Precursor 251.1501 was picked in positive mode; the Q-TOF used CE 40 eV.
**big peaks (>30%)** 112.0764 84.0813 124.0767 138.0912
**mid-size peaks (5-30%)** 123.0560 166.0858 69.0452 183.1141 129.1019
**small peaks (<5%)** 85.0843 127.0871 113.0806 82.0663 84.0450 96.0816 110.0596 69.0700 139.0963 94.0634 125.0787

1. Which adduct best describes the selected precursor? [M+H]+
2. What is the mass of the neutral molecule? 250.1430
3. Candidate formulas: C12H18N4O2 (-0.6 ppm), C7H19ClN8 (+2.8 ppm), C10H23N2O3P (-7.2 ppm), C11H23ClN2O2 (-7.9 ppm), C10H17F3N4 (+9.2 ppm); 8 CHNOPSFCl formulas within 10 ppm
4. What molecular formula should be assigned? C12H18N4O2
5. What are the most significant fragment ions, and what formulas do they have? 138.0912 C8H12NO+; 124.0767 C7H10NO+; 123.0560 C6H7N2O+; 112.0764 C6H10NO+; 84.0813 C5H10N+
6. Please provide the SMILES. NC(=O)C1CCCN(C(=O)CCn2cccn2)C1
